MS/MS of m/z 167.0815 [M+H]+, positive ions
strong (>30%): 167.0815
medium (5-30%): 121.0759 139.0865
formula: C8H10N2O2
fragments: 139.0865 C7H11N2O+; 121.0759 C7H9N2+
smiles: CC(C)(C(=O)O)c1cncnc1
instrument: Orbitrap ID-X
collision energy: 20% (normalized)
